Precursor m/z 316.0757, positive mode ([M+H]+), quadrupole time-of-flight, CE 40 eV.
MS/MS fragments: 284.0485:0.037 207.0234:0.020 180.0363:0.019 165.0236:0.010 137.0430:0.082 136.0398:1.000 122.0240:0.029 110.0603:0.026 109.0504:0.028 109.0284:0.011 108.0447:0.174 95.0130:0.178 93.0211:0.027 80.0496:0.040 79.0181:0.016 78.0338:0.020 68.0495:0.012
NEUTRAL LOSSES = CH4O (methanol) to 284.0485
FORMULA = C15H13N3O3S
SMILES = COc1ccc2nc(NC(=O)c3ccc(OC)nc3)sc2c1
